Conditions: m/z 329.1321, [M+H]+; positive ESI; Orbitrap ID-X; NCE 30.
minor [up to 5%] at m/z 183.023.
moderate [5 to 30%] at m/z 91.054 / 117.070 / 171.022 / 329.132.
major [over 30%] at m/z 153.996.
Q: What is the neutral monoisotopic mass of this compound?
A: 328.1245
Q: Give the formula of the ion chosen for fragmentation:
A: C18H21N2O2S+
Q: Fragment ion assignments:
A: 153.996 C6H4NO2S+, 117.070 C9H9+, 91.054 C7H7+
Q: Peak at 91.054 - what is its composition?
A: C7H7+
Q: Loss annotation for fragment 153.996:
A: C12H17N
Q: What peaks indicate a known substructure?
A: 91.054 = benzyl/tropylium
Q: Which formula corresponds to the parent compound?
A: C18H20N2O2S
Q: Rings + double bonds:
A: 10
Q: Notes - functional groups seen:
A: amide, benzene ring, pyrrolidine, thiophene
Q: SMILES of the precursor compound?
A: NC(=O)c1csc(C(=O)N2CCCC2CCc2ccccc2)c1
